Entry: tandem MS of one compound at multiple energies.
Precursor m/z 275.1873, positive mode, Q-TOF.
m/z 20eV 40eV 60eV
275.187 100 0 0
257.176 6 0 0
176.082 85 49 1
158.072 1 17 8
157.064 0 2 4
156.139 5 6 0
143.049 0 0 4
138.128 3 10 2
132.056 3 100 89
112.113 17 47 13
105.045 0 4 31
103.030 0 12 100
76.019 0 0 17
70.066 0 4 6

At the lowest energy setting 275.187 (C15H23N4O+) is the base peak; at the highest, 103.030 (C6H3N2+) is.
Q: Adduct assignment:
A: [M+H]+
Q: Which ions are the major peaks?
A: 176.082 C9H10N3O+, 158.072 C9H8N3+, 132.056 C7H6N3+, 112.113 C7H14N+, 105.045 C6H5N2+, 103.030 C6H3N2+, 76.019 C5H2N+
Q: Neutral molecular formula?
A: C15H22N4O
Q: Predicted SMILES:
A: CC1CCN(CC(O)CNc2cc(C#N)ccn2)CC1
